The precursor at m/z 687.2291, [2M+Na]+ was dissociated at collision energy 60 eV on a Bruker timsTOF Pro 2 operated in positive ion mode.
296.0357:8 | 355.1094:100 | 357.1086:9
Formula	C17H20N2O3S
Precursor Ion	C34H40N4NaO6S2+
Fragments	296.0357 C14H11NNaO3S+
Groups	amide; furan; thiophene
Smiles	CCCNC(=O)c1c(NC(=O)c2ccco2)sc2c1CCCC2
